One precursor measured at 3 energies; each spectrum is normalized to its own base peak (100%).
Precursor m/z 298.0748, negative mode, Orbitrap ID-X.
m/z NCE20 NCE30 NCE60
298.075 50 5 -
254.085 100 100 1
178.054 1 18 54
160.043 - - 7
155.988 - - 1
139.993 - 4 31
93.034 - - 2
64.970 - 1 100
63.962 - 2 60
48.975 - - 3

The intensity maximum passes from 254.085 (C12H16NO3S-) at low energy to 64.970 (HO2S-) at high energy.
1. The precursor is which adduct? [M-H]-
2. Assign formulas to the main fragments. 254.085 C12H16NO3S-, 178.054 C6H12NO3S-, 139.993 C6H4O2S-, 64.970 HO2S-, 63.962 O2S-
3. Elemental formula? C13H17NO5S
4. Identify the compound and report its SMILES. N(CC1CCOCC1)S(=O)(=O)c1ccc(C(=O)O)cc1
